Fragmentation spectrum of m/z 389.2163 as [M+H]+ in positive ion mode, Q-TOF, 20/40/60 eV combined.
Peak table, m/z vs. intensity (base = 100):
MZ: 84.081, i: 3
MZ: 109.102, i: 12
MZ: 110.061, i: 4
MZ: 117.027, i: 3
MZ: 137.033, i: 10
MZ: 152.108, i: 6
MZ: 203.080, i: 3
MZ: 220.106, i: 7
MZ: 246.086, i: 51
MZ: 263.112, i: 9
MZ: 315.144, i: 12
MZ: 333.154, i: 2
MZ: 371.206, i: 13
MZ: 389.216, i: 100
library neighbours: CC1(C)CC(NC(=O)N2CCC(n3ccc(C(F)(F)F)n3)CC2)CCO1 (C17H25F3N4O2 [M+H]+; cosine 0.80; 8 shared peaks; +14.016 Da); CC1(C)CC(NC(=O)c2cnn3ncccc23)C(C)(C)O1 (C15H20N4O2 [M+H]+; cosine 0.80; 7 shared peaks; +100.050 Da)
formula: C18H27F3N4O2
fragments: 371.206 C18H26F3N4O+, 315.144 C14H18F3N4O+, 246.086 C10H11F3N3O+
diagnostic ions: 84.081 = tetrahydropyridinium (piperidine type)
smiles: CC1(C)CC(NC(=O)N2CCC(n3ccc(C(F)(F)F)n3)CC2)C(C)(C)O1
name: N-(2,2,5,5-tetramethyloxolan-3-yl)-4-[3-(trifluoromethyl)-1H-pyrazol-1-yl]piperidine-1-carboxamide
